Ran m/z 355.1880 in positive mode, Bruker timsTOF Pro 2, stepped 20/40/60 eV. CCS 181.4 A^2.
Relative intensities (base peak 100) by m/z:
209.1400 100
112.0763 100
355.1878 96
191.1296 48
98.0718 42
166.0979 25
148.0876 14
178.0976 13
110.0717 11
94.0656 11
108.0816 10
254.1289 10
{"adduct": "[M+H]+", "neutral_mass": "354.1804", "fragments": "209.1400 C10H17N4O+, 191.1296 C10H15N4+, 178.0976 C9H12N3O+, 166.0979 C8H12N3O+, 148.0876 C8H10N3+, 112.0763 C6H10NO+, 110.0717 C5H8N3+, 98.0718 C4H8N3+", "formula": "C18H22N6O2", "groups": "alcohol; tertiary amine; benzene ring; piperidine", "smiles": "Cn1cnnc1CC1(O)CCCN(Cc2nc(-c3ccccc3)no2)C1", "name": "3-[(4-methyl-4H-1,2,4-triazol-3-yl)methyl]-1-[(3-phenyl-1,2,4-oxadiazol-5-yl)methyl]piperidin-3-ol"}
